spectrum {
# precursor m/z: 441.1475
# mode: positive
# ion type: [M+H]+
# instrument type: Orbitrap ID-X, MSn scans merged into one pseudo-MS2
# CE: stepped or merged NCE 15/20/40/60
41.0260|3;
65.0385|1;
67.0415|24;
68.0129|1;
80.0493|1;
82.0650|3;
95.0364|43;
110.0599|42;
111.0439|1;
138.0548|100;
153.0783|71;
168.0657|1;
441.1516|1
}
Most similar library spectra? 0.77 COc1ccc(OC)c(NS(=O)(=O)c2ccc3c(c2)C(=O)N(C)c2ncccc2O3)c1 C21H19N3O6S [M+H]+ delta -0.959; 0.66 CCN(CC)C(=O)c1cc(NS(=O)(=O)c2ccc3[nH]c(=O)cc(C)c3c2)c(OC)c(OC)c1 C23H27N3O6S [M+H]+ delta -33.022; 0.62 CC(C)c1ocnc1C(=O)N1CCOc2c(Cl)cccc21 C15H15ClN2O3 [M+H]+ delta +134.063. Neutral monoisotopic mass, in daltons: 440.1406. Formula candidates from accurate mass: C23H24N2O5S (-0.8 ppm), C18H30ClF5S2 (+1.0 ppm), C25H25ClO5 (+2.7 ppm), C12H27ClF2N6O5S (-4.1 ppm); 133 CHNOPSFCl formulas within 5 ppm. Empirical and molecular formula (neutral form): C23H24N2O5S. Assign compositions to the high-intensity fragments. 153.0783 C8H11NO2+, 138.0548 C7H8NO2+, 110.0599 C6H8NO+. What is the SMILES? COc1ccc(OC)c(NS(=O)(=O)c2ccc(NC(=O)CCc3ccccc3)cc2)c1.
